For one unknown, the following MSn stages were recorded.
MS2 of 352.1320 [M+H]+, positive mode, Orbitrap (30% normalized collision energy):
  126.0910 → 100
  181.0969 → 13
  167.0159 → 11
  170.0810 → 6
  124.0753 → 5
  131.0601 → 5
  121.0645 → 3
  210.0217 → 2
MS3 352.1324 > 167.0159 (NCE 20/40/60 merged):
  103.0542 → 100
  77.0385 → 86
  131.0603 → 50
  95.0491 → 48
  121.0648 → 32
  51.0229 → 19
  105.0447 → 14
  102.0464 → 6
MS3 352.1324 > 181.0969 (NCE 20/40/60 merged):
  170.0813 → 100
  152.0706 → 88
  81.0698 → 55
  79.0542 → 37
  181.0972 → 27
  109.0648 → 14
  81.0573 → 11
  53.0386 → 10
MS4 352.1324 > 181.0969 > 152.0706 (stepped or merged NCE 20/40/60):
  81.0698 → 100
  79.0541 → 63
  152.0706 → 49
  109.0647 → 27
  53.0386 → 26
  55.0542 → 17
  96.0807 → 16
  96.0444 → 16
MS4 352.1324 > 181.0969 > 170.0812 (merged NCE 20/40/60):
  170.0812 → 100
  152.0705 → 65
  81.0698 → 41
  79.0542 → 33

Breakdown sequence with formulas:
C16H22N3O4S+ -(C8H15N3O2)-> C8H7O2S+
C16H22N3O4S+ -(C7H9NO2S)-> C9H13N2O2+ -(CH3N)-> C8H10NO2+
{"formula": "C16H21N3O4S", "class": "Benzenesulfonamides", "smiles": "CCC1=C(C)CN(C(=O)NCCc2ccc(S(N)(=O)=O)cc2)C1=O"}
